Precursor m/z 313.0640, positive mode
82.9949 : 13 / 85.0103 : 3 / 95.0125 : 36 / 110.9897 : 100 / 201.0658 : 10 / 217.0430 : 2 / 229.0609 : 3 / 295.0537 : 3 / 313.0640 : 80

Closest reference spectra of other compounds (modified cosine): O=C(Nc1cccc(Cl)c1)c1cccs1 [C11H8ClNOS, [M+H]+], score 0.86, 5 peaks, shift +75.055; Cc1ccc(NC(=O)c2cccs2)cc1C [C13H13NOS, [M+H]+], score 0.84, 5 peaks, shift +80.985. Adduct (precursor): [M+H]+. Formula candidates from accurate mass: C16H12N2O3S (-0.4 ppm), C10H11F3N2O6 (-0.6 ppm), C11H19Cl2N2O2P (+1.9 ppm); 39 CHNOPSFCl formulas within 5 ppm. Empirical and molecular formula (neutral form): C16H12N2O3S. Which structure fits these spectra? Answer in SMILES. O=C(Nc1ccc(NC(=O)c2cccs2)cc1)c1ccco1. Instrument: Orbitrap ID-X, MSn scans merged into one pseudo-MS2. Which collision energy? NCE 20/40/45/60 merged.
